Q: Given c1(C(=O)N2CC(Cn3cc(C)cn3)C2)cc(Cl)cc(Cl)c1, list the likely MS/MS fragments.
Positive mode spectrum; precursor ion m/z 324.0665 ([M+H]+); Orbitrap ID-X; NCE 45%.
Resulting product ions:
83.0603:58[C4H7N2+] 95.0603:223[C5H7N2+] 123.0916:97[C7H11N2+] 135.0916:184[C8H11N2+] 153.1022:399 172.9556:999[C7H3Cl2O+] 242.0134:364[C11H10Cl2NO+] 324.0664:136[C15H16Cl2N3O+]
